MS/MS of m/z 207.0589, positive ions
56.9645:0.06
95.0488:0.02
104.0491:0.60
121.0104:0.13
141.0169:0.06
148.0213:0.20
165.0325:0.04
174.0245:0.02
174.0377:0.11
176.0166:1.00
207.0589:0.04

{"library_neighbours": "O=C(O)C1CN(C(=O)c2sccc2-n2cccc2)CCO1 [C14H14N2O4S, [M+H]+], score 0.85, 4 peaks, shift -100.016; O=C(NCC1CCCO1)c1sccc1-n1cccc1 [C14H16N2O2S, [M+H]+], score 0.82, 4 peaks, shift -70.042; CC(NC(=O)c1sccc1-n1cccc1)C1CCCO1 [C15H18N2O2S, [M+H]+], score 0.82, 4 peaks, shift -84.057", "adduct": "[M+H]+", "neutral_mass": "206.0514", "formula": "C10H10N2OS", "fragments": "176.0166 C9H6NOS+, 148.0213 C8H6NS+", "groups": "amide; thiophene", "smiles": "CNC(=O)c1sccc1-n1cccc1", "instrument": "Orbitrap ID-X", "collision_energy": "merged NCE 15/20/60"}
